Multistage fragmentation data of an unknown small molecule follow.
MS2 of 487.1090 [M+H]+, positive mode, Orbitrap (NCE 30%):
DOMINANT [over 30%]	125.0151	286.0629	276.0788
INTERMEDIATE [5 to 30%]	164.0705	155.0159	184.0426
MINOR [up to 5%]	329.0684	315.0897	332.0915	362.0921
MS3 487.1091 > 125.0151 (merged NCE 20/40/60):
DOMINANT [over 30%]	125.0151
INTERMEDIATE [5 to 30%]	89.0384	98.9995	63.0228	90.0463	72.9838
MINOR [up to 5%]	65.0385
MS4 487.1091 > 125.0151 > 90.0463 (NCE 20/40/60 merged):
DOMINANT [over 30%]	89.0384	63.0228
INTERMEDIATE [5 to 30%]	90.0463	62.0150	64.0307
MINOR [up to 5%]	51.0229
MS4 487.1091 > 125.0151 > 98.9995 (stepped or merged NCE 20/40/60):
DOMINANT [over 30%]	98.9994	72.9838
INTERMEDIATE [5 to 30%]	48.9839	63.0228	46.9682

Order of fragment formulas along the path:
C24H24ClN2O5S+ -(C17H18N2O5S)-> C7H6Cl+ -(Cl)-> C7H6+
C24H24ClN2O5S+ -(C17H18N2O5S)-> C7H6Cl+ -(C2H2)-> C5H4Cl+
Question: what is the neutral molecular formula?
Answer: C24H23ClN2O5S
Question: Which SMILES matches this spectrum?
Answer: Cc1ccc(S(=O)(=O)N(CC(=O)Nc2ccc3c(c2)OCCO3)Cc2ccc(Cl)cc2)cc1
